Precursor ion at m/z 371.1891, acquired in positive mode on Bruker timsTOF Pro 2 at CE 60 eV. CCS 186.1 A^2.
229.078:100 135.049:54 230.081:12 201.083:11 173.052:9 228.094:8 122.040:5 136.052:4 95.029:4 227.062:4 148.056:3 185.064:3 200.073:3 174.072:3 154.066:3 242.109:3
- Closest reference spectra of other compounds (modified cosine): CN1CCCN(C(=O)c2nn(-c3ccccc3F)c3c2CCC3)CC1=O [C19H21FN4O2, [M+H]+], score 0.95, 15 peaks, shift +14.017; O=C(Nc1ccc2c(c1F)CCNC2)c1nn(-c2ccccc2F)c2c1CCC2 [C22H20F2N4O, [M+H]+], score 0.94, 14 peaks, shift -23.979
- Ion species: [M+H]+
- Deduce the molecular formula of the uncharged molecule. C20H23FN4O2
- Main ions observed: 229.078 C13H10FN2O+; 228.094 C13H11FN3+; 201.083 C12H10FN2+; 173.052 C10H6FN2+; 95.029 C6H4F+
- how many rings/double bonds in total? 11
- What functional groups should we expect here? amide, lactam, benzene ring, pyrazole, aryl fluoride
- What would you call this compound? 1-ethyl-4-[1-(2-fluorophenyl)-1H,4H,5H,6H-cyclopenta[c]pyrazole-3-carbonyl]-1,4-diazepan-2-one
- Please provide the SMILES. CCN1CCCN(C(=O)c2nn(-c3ccccc3F)c3c2CCC3)CC1=O
